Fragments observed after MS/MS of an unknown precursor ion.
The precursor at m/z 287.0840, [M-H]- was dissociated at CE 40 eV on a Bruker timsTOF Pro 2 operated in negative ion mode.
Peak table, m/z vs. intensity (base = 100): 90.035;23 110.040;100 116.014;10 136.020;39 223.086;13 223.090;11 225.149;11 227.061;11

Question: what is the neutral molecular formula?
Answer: C15H13FN2O3
Question: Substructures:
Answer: carboxylic acid, amide, aniline nitrogen, benzene ring, aryl fluoride
Question: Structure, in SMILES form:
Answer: CNc1ccccc1C(=O)Nc1ccc(F)c(C(=O)O)c1
